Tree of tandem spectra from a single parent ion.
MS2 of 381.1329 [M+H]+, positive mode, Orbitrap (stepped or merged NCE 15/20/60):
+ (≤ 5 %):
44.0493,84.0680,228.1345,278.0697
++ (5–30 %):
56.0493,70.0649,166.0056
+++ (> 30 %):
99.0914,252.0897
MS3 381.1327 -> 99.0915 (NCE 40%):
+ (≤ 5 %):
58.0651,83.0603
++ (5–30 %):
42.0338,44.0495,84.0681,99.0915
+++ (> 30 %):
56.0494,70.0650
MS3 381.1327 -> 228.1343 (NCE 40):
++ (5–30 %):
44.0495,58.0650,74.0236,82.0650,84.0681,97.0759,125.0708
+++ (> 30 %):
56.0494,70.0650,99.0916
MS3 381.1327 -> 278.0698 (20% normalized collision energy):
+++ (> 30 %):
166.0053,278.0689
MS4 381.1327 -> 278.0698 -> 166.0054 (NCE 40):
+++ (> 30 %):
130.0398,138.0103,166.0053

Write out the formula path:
C17H22ClN4O4+ -(C12H11ClN2O4)-> C5H11N2+
C17H22ClN4O4+ -(C7H4ClNO)-> C10H18N3O3+
C17H22ClN4O4+ -(C4H9NO2)-> C13H13ClN3O2+ -(C5H8N2O)-> C8H5ClNO+
FORMULA: C17H21ClN4O4
SMILES: CCOC(=O)CNC(=O)N1CCN(Cc2nc3ccc(Cl)cc3o2)CC1
NAME: ETHYL 2-({4-[(6-CHLORO-1,3-BENZOXAZOL-2-YL)METHYL]PIPERAZINE-1-CARBONYL}AMINO)ACETATE
